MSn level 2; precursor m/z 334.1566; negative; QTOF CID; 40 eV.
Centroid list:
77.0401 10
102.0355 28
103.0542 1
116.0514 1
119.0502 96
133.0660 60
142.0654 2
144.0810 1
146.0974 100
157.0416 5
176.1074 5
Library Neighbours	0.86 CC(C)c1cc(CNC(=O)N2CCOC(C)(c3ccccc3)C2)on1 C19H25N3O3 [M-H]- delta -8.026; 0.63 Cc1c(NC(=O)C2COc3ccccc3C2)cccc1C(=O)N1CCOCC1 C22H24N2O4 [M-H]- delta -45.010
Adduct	[M-H]-
Formula	C20H21N3O2
Fragments	146.0974 C10H12N-; 133.0660 C9H9O-; 119.0502 C8H7O-
Smiles	CC1(c2ccccc2)CN(C(=O)NCc2cccc(C#N)c2)CCO1
